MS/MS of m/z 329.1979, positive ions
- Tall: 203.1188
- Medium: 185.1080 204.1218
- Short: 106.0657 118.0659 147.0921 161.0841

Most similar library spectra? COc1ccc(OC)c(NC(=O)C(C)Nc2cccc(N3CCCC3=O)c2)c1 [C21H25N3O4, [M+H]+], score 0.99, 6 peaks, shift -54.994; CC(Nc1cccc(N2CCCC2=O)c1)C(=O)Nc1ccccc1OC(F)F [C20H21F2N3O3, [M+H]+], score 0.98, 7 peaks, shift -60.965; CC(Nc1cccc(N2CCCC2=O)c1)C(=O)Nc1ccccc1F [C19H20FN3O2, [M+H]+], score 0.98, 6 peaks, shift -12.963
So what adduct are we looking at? [M+H]+
From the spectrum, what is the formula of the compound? C18H24N4O2
List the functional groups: lactam; aniline nitrogen; benzene ring
2D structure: CC(Nc1cccc(N2CCCC2=O)c1)c1nc(C(C)(C)C)no1
Instrument: Bruker timsTOF Pro 2
CE: 40 eV
CCS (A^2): 173.3
